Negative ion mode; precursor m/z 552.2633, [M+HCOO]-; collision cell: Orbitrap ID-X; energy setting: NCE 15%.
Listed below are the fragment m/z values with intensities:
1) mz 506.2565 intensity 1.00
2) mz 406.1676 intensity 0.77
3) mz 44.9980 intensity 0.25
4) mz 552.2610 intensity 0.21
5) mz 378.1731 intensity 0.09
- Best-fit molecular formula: C27H41NO6S
- Structural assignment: C1(O)CC(=O)OC(C(C)=Cc2csc(C)n2)CC2OC2(C)CCCC(C)C(O)C(C)C(=O)C1(C)C
- What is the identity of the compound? Epothilone B
